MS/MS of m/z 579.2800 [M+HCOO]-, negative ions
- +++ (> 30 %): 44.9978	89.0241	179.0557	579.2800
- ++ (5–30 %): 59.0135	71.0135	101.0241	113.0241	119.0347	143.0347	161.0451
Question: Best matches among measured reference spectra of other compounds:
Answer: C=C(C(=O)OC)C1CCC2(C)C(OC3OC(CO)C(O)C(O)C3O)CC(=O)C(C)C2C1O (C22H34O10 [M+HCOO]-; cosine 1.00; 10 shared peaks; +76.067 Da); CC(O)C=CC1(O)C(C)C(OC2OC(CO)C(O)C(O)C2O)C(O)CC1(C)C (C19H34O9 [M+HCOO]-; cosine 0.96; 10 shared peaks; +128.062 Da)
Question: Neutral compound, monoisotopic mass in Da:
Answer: 534.2829
Question: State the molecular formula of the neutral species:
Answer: C29H42O9
Question: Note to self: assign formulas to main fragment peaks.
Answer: 179.0557 C6H11O6-, 143.0347 C6H7O4-, 119.0347 C4H7O4-, 101.0241 C4H5O3-, 89.0241 C3H5O3-, 71.0135 C3H3O2-, 59.0135 C2H3O2-, 44.9978 CHO2-
Question: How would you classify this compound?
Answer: Steroids and steroid derivatives / Steroidal glycosides
Question: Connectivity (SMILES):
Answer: CC12CCC(OC3OC(CO)C(O)C(O)C3O)CC1=CCC1C2CCC2(C)C(C3=CC(=O)OC3)CCC12O
Question: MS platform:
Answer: Orbitrap ID-X
Question: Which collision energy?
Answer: NCE 20%
